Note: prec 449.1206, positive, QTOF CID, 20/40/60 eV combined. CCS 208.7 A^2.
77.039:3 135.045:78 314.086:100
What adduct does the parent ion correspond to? [M+H]+
What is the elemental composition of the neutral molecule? C21H24N2O5S2
Best-matching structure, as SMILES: COc1ccccc1C(=O)Nc1sc2c(c1C(=O)NC1CCS(=O)(=O)C1)CCCC2
Substance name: N-(1,1-dioxo-1lambda6-thiolan-3-yl)-2-(2-methoxybenzamido)-4,5,6,7-tetrahydro-1-benzothiophene-3-carboxamide
